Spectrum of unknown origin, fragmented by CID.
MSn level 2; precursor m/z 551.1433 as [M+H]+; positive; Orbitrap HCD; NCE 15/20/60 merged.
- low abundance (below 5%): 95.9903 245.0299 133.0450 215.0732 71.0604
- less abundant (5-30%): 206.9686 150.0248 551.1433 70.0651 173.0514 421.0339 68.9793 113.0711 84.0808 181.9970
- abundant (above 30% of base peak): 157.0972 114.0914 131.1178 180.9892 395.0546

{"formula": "C25H23FN8O2S2", "smiles": "C(CNC(=O)Nc1nc2ccc(Sc3nnc4ccc(-c5ccc(F)cc5)nn34)cc2s1)N1CCOCC1"}
